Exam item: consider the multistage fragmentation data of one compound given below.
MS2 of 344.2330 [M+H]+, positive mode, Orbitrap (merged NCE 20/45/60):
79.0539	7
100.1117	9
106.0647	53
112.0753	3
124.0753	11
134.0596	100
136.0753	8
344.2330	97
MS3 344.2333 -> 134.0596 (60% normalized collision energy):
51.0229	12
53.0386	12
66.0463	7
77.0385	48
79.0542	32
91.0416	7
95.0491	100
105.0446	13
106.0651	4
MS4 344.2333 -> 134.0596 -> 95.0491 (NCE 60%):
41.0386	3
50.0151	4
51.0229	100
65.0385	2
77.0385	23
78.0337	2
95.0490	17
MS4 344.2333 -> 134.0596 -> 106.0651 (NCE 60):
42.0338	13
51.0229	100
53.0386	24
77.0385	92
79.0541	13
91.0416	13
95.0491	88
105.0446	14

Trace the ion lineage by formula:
C20H30N3O2+ -(C12H22N2O)-> C8H8NO+ -(C2HN)-> C6H7O+
C20H30N3O2+ -(C12H22N2O)-> C8H8NO+ -(CO)-> C7H8N+
1. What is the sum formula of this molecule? C20H29N3O2
2. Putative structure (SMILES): Cc1nc(C)ccc1C(=O)N1CCC(C(=O)N2CCC(C)CC2)CC1
